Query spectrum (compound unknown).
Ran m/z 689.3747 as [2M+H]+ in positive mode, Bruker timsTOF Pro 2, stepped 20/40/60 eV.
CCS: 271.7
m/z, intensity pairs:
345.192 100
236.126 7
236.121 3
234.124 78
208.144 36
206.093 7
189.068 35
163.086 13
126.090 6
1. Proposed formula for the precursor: C36H49N8O6+
2. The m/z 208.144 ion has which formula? C11H18N3O+
3. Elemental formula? C18H24N4O3
4. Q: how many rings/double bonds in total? 9
5. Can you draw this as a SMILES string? N(CCc1ccco1)C(=O)C1CCC(=O)N(CC)C1c1ccnn1C
